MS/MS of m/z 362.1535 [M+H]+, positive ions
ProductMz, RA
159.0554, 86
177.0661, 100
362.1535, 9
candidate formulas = C18H23N3O3S (+0.6 ppm), C12H29Cl2N5OS (-2.1 ppm), C19H16FN7 (+3.1 ppm); 40 CHNOPSFCl formulas within 5 ppm
formula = C18H23N3O3S
fragments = 159.0554 C9H7N2O+
smiles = Cc1nc(C(=O)N2CCS(=O)(=O)C3(CCCCC3)C2)c2ccccn12
instrument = Orbitrap ID-X
collision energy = 20% (normalized)
